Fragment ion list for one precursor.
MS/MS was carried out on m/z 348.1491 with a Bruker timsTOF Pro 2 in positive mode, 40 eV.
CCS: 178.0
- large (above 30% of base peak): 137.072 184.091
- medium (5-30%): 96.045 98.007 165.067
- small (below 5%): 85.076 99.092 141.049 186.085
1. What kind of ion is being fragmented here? [M+H]+
2. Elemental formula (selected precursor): C16H22N5O2S+
3. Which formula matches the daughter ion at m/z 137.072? C7H9N2O+
4. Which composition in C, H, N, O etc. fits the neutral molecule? C16H21N5O2S
5. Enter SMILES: O=c1[nH]c(C)nc(C)c1CC(=O)N1CCN(Cc2cscn2)CC1
